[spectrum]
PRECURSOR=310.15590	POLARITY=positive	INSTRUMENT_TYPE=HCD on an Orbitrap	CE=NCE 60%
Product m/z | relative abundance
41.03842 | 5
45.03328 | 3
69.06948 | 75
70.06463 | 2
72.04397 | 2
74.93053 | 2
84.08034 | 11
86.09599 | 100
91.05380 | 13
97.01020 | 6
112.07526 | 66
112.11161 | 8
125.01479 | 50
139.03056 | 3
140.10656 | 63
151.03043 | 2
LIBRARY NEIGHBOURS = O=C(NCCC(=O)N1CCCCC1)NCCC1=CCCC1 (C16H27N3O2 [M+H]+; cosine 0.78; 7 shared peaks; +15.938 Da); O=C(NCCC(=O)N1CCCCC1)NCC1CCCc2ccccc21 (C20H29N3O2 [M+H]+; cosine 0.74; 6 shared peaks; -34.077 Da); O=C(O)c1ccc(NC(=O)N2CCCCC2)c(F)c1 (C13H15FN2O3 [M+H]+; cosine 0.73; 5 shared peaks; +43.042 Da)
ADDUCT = [M+H]+
NEUTRAL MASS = 309.1496
FORMULA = C17H24ClNO2
SMILES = O=C(CCOCCCc1ccc(Cl)cc1)N1CCCCC1
